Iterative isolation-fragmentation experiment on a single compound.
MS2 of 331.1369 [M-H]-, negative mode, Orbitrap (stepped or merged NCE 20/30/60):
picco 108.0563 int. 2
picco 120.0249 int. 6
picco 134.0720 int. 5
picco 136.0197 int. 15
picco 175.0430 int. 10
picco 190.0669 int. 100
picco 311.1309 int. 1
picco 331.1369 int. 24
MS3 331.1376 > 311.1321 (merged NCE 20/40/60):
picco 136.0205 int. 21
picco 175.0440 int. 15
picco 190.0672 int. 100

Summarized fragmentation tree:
C17H17F2N4O- -(FH)-> C17H16FN4O-
{"formula": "C17H18F2N4O", "smiles": "Cc1ccc(N2CCCC(C(=O)Nc3ccc(F)cc3F)C2)nn1"}
